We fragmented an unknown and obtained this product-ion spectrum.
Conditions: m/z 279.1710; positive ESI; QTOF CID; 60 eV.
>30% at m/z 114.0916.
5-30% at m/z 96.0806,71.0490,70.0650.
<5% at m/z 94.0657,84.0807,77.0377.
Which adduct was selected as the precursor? [M+H]+. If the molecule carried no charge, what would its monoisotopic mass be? 278.1630. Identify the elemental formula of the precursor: C15H23N2O3+. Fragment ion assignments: 114.0916 C6H12NO+, 96.0806 C6H10N+, 84.0807 C5H10N+, 71.0490 C4H7O+, 70.0650 C4H8N+. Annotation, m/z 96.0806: C6H10N+. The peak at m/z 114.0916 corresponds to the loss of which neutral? C9H11NO2. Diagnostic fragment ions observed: 84.0807 = tetrahydropyridinium (piperidine type). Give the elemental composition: C15H22N2O3. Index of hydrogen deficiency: 6. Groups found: amide, alcohol, methoxy, tertiary amine, benzene ring, piperidine. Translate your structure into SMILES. COc1ccccc1NC(=O)CCN1CCC(O)CC1.
